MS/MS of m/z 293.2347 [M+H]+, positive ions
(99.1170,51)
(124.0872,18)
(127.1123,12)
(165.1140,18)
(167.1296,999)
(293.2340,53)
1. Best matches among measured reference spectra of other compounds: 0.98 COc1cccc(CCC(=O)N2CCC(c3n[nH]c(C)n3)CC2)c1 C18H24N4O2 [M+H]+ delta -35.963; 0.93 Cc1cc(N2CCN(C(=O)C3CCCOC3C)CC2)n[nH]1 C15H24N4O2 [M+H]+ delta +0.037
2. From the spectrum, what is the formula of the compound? C16H28N4O
3. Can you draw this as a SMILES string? CCCC(CCC)C(=O)N1CCN(c2cnn(C)c2)CC1
4. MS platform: Bruker timsTOF Pro 2
5. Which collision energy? 20 eV
6. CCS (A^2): 178.3
